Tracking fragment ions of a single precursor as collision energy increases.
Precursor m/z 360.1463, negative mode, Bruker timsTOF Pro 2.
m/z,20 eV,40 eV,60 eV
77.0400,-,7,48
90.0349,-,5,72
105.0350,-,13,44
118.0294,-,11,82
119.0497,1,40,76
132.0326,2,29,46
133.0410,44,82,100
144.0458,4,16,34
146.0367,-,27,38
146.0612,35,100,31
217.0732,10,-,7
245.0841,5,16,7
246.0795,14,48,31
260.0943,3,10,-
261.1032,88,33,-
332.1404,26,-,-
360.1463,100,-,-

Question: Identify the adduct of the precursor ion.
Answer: [M-H]-
Question: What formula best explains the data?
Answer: C20H19N5O2
Question: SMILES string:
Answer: Cc1cc2cc(CNC(=O)CCn3nnc4ccccc4c3=O)ccc2[nH]1
